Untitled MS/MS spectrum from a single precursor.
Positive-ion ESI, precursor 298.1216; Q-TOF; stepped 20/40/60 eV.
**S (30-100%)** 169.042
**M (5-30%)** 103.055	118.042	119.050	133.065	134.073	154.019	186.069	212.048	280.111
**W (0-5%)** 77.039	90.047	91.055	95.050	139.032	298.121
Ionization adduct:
[M+H]+
Predicted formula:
C15H20ClNO3
Tentative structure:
COc1ccc(CCNC(=O)C2(O)CCCC2)c(Cl)c1
